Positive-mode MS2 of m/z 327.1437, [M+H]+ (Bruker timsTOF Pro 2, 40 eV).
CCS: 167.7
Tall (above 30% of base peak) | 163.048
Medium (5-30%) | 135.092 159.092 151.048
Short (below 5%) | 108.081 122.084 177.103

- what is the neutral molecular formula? C15H17F3N4O
- Enter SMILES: CC(=O)Nc1ccc(C)cc1NCc1nccn1CC(F)(F)F
